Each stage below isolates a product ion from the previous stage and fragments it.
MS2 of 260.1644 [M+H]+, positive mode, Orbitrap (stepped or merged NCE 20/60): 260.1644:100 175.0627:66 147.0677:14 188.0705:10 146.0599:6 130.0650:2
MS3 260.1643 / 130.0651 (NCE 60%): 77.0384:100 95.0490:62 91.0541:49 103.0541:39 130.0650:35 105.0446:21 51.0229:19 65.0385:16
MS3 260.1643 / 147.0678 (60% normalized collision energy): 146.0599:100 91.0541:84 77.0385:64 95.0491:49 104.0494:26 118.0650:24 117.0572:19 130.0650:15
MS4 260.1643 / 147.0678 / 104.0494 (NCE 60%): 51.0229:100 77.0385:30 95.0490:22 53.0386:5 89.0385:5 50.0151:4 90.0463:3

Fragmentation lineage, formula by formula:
C16H22NO2+, minus C7H14O2 gives C9H8N+
C16H22NO2+, minus C7H13O gives C9H9NO+, minus C2H3O gives C7H6N+
Q: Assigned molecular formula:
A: C16H21NO2
Q: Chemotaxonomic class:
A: Quinolines and derivatives
Q: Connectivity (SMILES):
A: CCCCCCCc1[nH]c2ccccc2c(=O)c1O
Q: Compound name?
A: 2-HEPTYL-3-HYDROXY-4-QUINOLONE
Q: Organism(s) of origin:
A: Pseudomonas aeruginosa
